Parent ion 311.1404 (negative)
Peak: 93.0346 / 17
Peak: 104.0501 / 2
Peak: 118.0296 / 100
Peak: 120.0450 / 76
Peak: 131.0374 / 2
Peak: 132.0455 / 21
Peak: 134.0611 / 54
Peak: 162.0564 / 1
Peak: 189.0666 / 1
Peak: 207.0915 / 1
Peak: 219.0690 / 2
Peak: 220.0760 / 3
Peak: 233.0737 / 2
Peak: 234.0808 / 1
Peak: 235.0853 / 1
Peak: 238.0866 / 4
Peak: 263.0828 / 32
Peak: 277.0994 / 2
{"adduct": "[M-H]-", "formula": "C18H20N2O3", "smiles": "COc1ccc(CN(C)C(=O)c2cc3c([nH]c2=O)CCC3)cc1", "instrument": "Bruker timsTOF Pro 2", "collision_energy": "60 eV", "ccs": "183.9"}
